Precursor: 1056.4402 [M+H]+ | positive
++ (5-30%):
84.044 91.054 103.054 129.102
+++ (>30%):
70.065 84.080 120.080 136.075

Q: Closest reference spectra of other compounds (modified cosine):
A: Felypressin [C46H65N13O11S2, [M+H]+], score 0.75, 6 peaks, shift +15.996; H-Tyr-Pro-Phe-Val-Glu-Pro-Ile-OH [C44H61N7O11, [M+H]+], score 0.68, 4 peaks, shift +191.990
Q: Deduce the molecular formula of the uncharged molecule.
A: C46H65N13O12S2
Q: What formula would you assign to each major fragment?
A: 136.075 C8H10NO+; 120.080 C8H10N+; 91.054 C7H7+; 70.065 C4H8N+
Q: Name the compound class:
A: Amino acids, peptides, and analogues
Q: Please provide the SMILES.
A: NCCCCC(NC(=O)C1CCCN1C(=O)C1CSSCC(N)C(=O)NC(Cc2ccc(O)cc2)C(=O)NC(Cc2ccccc2)C(=O)NC(CCC(N)=O)C(=O)NC(CC(N)=O)C(=O)N1)C(=O)NCC(N)=O
Q: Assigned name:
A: Lypressin
Q: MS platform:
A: Orbitrap ID-X
Q: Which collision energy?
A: 60% (normalized)
